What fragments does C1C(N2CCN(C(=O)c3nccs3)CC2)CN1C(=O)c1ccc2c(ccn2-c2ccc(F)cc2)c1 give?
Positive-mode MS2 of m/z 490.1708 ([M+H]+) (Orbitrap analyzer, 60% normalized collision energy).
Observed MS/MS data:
124.0996:42 209.0626:91 210.0705:259 228.0812:273 238.0659:999[C15H9FNO+]
